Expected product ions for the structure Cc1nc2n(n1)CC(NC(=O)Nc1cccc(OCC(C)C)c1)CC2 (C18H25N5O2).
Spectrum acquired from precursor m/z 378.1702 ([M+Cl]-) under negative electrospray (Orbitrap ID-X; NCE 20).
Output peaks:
Product m/z, norm. int., Annotation
44.9977, 44, 
164.1074, 91, C10H14NO-
177.0771, 11, 
342.1928, 100, C18H24N5O2-
378.1687, 36, 
